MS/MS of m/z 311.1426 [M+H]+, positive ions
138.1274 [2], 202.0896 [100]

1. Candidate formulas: C15H22N2O3S (+0.7 ppm), C15H19F5O (-0.9 ppm), C23H18O (-1.4 ppm), C10H23ClN6OS (+3.4 ppm); 18 CHNOPSFCl formulas within 5 ppm
2. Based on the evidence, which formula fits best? C15H22N2O3S
3. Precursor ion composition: C15H23N2O3S+
4. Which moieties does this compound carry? sulfonamide, pyridine, piperidine
5. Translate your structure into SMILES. Cc1cnccc1OCC1CCN(S(=O)(=O)C2CC2)CC1
6. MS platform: Orbitrap ID-X
7. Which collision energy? NCE 20
